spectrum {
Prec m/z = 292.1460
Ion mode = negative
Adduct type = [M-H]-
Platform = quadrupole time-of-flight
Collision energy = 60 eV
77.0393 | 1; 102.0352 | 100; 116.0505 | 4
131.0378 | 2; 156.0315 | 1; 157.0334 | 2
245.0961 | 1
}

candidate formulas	C18H19N3O (+1.6 ppm), C10H20F5N3O (+2.1 ppm), C17H24ClNO (-4.7 ppm); 17 CHNOPSFCl formulas within 10 ppm
formula	C18H19N3O
smiles	CC(NC(=O)NC(C)c1ccc(C#N)cc1)c1ccccc1
